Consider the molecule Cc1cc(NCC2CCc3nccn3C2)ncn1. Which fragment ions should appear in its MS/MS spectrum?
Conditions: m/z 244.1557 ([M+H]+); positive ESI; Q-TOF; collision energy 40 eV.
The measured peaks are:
81.0457 (15, C4H5N2+), 93.0451 (10, C5H5N2+), 95.0610 (10, C5H7N2+), 107.0607 (8, C6H7N2+), 110.0716 (17, C5H8N3+), 119.0608 (20, C7H7N2+), 120.0686 (23, C7H8N2+), 121.0762 (23, C7H9N2+), 122.0718 (68, C6H8N3+), 123.0920 (6, C7H11N2+), 133.0764 (15, C8H9N2+), 135.0921 (100, C8H11N2+), 147.0789 (5, C8H9N3+), 148.0877 (5, C8H10N3+), 162.1032 (52, C9H12N3+), 244.1567 (8, C13H18N5+)
CCS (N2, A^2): 157.4
